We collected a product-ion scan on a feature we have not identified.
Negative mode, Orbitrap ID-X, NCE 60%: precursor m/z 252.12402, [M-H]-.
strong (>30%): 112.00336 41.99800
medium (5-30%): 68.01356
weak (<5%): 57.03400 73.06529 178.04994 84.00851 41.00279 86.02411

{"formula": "C13H19NO4", "smiles": "C1=CC2CC1C(NC(=O)OC(C)(C)C)C2C(=O)O"}
